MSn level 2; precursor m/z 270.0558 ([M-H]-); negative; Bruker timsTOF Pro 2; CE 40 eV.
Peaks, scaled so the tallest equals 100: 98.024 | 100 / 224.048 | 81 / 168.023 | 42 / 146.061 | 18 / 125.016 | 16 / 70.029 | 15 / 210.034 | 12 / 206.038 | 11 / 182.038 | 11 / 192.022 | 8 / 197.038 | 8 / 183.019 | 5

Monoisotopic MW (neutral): 271.0611
PRECURSOR_FORMULA: C12H13ClNO4-
List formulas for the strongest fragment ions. 224.048 C11H11ClNO2-, 168.023 C8H7ClNO-, 98.024 C4H4NO2-
Fragment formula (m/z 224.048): C11H11ClNO2-
What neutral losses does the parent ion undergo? CH2O2 (formic acid (or H2O + CO)) to 224.048
Proposed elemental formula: C12H14ClNO4
IHD? 6
What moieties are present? carboxylic acid; amide; alcohol; benzene ring; aryl chloride
Identity: 3-[(3-chloro-5-methylphenyl)formamido]-2-hydroxy-2-methylpropanoic acid
Can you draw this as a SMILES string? Cc1cc(Cl)cc(C(=O)NCC(C)(O)C(=O)O)c1
